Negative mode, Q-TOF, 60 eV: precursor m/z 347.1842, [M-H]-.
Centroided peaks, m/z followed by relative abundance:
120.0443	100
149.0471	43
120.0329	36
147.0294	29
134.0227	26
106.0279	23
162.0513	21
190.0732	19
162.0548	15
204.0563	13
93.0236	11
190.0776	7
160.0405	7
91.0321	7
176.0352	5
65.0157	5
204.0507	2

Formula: C16H24N6O3
Smiles: CC1CN(CCN(C)C(=O)c2n[nH]c3c(=O)n(C)cnc23)CC(C)O1
